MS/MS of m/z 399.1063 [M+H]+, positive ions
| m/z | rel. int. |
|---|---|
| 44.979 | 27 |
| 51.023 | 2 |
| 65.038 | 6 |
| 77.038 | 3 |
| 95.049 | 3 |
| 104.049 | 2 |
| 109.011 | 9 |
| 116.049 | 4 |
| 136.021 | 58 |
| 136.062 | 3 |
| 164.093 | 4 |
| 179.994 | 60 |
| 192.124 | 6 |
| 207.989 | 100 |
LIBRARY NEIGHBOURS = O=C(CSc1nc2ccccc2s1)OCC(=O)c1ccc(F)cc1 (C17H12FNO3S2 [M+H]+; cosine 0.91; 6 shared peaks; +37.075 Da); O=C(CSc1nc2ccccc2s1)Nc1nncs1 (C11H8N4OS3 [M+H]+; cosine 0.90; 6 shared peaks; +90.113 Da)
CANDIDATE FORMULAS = C12H23ClF3N2O5P (+1.3 ppm), C18H18N6OS2 (+1.7 ppm), C9H22Cl2F2N8OS (+2.0 ppm); 107 CHNOPSFCl formulas within 5 ppm
FORMULA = C18H18N6OS2
FRAGMENTS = 207.989 C9H6NOS2+; 192.124 C9H14N5+; 179.994 C8H6NS2+; 136.021 C7H6NS+; 44.979 CHS+
NAME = 2-(1,3-benzothiazol-2-ylsulfanyl)-N-[5-cyano-2-(diethylamino)-4-pyrimidinyl]acetamide
SMILES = CCN(CC)c1ncc(C#N)c(NC(=O)CSc2nc3ccccc3s2)n1
INSTRUMENT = Orbitrap ID-X, MSn scans merged into one pseudo-MS2
COLLISION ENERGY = stepped or merged NCE 15/20/40/60
